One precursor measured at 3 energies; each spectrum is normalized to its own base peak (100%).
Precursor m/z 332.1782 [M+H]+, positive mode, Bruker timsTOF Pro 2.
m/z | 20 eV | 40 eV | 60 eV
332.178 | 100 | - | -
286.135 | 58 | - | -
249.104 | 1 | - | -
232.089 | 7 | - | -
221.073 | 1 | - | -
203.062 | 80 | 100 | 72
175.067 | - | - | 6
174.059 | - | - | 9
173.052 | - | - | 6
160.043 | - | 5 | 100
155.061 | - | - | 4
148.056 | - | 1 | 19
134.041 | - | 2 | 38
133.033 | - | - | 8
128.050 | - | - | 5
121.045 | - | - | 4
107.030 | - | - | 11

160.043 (C9H5FN2+) becomes the base peak at high energy, while 332.178 (C18H23FN3O2+) holds that role at low energy.
{"formula": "C18H22FN3O2", "name": "4-ethoxy-1-[1-(4-fluorophenyl)-5-methyl-1H-pyrazole-3-carbonyl]piperidine", "smiles": "CCOC1CCN(C(=O)c2cc(C)n(-c3ccc(F)cc3)n2)CC1"}
